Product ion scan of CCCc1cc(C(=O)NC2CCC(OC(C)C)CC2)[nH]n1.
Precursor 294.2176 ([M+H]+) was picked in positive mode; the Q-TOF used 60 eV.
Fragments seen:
• (137.072,100) C7H9N2O+
• (108.032,19) C5H4N2O+
• (81.070,8) C6H9+
• (80.037,6) C4H4N2+
• (79.054,9) C6H7+
• (77.039,3) C6H5+
• (67.029,3) C3H3N2+
CCS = 173.6
